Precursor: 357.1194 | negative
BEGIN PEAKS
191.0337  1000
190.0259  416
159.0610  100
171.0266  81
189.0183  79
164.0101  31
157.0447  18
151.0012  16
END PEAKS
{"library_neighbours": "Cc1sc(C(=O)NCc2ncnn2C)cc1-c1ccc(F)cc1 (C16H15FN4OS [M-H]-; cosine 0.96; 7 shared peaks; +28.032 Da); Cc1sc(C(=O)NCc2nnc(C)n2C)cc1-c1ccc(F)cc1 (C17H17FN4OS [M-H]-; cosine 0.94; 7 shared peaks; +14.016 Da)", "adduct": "[M-H]-", "formula": "C18H19FN4OS", "fragments": "191.0337 C11H8FS-, 190.0259 C11H7FS-, 171.0266 C11H7S-", "smiles": "CCn1nc(C)c(CNC(=O)c2cc(-c3ccc(F)cc3)c(C)s2)n1", "instrument": "Bruker timsTOF Pro 2", "collision_energy": "40 eV", "ccs": "197.0"}
